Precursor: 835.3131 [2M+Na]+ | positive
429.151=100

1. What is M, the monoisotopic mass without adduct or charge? 406.1617
2. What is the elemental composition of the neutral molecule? C20H21F3N4O2
3. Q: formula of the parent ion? C40H42F6N8NaO4+
4. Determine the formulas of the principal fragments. 429.151 C20H21F3N4NaO2+
5. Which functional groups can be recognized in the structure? amide, tertiary amine, benzene ring, pyrrolidine, trifluoromethyl, alkyne
6. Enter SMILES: c1(-c2noc(C3(C(F)(F)F)CCN(C(=O)CN(C)CCC#C)C3)n2)ccccc1
7. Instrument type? Bruker timsTOF Pro 2
8. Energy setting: 20 eV
9. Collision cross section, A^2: 269.5
